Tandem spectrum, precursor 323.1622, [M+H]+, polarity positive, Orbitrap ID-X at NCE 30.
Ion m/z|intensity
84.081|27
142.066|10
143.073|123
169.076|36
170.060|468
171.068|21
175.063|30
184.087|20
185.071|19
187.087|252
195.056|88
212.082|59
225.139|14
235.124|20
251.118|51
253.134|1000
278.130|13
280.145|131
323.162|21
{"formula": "C17H18N6O", "rdbe": "12", "smiles": "Cc1ccnc2ccc(C(=O)NC3(c4nn[nH]n4)CCCC3)cc12"}
